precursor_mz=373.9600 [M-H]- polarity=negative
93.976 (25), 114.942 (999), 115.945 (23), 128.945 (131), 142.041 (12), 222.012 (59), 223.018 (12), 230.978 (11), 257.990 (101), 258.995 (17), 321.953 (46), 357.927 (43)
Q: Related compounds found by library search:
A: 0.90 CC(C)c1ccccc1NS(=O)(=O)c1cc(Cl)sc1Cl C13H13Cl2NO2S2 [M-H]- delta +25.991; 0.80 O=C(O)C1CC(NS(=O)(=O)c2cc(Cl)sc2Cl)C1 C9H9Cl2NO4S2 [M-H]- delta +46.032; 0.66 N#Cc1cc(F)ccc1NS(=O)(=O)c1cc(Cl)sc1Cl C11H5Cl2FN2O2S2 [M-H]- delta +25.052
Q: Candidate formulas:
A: C16H6FNO5S2 (+0.4 ppm), C13H11Cl2N3O2S2 (+0.8 ppm), C11H4ClF6N3OS (+1.3 ppm); 127 CHNOPSFCl formulas within 10 ppm
Q: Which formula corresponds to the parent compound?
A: C13H11Cl2N3O2S2
Q: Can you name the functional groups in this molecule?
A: aniline nitrogen; nitrile; sulfonamide; benzene ring; thiophene; aryl chloride
Q: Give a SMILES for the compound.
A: CN(C)c1ccc(C#N)c(NS(=O)(=O)c2cc(Cl)sc2Cl)c1
Q: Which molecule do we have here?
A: 2,5-dichloro-N-[2-cyano-5-(dimethylamino)phenyl]thiophene-3-sulfonamide
Q: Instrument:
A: Bruker timsTOF Pro 2
Q: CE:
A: 60 eV
Q: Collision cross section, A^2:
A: 176.9
